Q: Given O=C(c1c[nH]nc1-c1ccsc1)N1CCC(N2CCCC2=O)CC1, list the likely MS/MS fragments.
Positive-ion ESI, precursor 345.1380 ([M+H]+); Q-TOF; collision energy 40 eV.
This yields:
177.012:100 169.134:37 150.001:9 84.081:8 152.107:5 122.007:3
CCS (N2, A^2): 178.7
